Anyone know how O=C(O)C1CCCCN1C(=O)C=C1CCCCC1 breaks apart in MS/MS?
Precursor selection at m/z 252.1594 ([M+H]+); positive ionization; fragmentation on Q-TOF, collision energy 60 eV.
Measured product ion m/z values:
strong (>30%): 77.040 79.055 81.035 84.082 91.056 93.071 95.087 123.082
medium (5-30%): 67.055 81.071 103.056 105.071
weak (<5%): 65.039 95.050
CCS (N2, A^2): 158.8
